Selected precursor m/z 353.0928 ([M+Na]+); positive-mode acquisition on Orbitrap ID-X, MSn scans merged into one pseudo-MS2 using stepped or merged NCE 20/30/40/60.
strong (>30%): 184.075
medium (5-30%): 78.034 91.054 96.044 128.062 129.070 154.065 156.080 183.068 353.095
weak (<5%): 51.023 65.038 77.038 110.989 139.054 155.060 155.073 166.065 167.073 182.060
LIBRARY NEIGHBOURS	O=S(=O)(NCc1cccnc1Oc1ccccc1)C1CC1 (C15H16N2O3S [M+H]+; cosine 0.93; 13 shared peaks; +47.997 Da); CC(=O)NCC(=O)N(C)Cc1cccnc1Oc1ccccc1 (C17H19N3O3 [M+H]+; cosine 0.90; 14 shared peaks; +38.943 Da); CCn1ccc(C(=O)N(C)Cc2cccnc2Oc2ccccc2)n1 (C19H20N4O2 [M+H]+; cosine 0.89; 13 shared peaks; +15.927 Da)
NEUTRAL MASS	330.1038
FORMULA	C17H18N2O3S
SMILES	CCCCOc1ccc2cc(S(=O)(=O)n3cccn3)ccc2c1
